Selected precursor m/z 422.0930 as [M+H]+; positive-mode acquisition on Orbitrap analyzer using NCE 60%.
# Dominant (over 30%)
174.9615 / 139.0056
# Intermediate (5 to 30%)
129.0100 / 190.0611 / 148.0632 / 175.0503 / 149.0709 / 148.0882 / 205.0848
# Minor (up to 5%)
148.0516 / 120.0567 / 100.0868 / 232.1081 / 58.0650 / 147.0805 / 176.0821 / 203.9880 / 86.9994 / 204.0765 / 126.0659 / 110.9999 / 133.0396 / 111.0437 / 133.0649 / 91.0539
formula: C19H20ClN3O4S
smiles: COc1ccc(-c2noc(CN(C(C)C)S(=O)(=O)c3ccc(Cl)cc3)n2)cc1
